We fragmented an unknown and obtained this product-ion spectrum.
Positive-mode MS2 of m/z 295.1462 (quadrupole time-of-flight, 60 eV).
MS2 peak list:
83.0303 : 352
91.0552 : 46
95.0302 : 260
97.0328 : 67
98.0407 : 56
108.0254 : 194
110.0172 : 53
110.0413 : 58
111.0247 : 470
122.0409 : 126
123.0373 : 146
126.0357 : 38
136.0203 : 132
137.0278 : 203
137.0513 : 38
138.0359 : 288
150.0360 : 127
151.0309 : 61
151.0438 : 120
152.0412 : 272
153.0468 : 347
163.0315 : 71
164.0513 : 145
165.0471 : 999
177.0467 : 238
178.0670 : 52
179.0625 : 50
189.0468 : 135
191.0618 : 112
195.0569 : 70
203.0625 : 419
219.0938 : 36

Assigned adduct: [M+H]+. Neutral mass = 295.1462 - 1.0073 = 294.1389 Da.
Neutral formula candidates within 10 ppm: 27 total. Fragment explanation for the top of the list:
C15H19FN2O3 +3.2 ppm, 79%
C18H18N2O2 +7.1 ppm, 62%
C10H22N4O4S +9.3 ppm, 64%
A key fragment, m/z 123.0373, matches C6H4FN2+ derived from C15H19FN2O3 and has no counterpart in C10H22N4O4S.
We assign C15H19FN2O3, which fits the MS/MS peaks best (+3.2 ppm; RDBE = 7).
Observed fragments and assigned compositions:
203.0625 C11H8FN2O+, loss of C4H12O2
177.0467 C9H6FN2O+, loss of C6H14O2
165.0471 C8H6FN2O+, loss of C7H14O2
153.0468 C7H6FN2O+, loss of C8H14O2
138.0359 C7H5FNO+, loss of C8H15NO2
Interpreted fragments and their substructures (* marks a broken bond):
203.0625 *N(CC(*)(C)C)c1nc2cc(F)ccc2o1
177.0467 *CN(C*)c1nc2cc(F)ccc2o1
153.0468 *N(*)c1nc2cc(F)ccc2o1
138.0359 *c1nc2cc(F)ccc2o1
Candidate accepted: COCC1CN(c2nc3cc(F)ccc3o2)CC(C)(C)O1, C15H19FN2O3.
